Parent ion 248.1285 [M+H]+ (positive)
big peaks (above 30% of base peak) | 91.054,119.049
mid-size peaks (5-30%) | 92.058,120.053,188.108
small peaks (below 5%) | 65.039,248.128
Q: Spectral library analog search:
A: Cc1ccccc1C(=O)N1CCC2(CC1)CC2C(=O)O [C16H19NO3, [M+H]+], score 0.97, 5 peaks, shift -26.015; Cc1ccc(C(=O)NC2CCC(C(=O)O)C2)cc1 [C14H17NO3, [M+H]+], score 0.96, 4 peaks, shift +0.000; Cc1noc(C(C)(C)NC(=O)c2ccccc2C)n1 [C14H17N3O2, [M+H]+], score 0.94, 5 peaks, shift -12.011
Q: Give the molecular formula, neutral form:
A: C14H17NO3
Q: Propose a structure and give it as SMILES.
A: COC(=O)C1CCCN1C(=O)c1cccc(C)c1
Q: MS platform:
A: Bruker timsTOF Pro 2
Q: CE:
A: stepped 20/40/60 eV
Q: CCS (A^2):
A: 154.7
